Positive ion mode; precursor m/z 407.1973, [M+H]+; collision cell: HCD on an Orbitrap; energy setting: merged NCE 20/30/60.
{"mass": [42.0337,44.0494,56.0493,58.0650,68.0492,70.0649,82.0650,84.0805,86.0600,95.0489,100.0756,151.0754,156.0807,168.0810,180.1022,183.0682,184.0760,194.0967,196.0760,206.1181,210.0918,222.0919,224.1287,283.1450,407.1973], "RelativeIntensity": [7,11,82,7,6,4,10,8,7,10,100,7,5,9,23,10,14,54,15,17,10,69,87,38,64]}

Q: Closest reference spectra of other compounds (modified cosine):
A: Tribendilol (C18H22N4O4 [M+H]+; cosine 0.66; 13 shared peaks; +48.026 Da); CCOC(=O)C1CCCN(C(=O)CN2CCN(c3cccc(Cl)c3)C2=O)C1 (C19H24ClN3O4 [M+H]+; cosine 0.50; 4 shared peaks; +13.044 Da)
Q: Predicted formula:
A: C24H26N2O4
Q: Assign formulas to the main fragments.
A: 283.1450 C17H19N2O2+, 224.1287 C12H18NO3+, 222.0919 C15H12NO+, 206.1181 C12H16NO2+, 194.0967 C14H12N+, 180.1022 C10H14NO2+, 100.0756 C5H10NO+, 56.0493 C3H6N+
Q: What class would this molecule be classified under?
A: Indoles and derivatives / Carbazoles
Q: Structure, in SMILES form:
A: COc1ccccc1OCCNCC(O)COc1cccc2[nH]c3ccccc3c12
Q: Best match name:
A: carvedilol
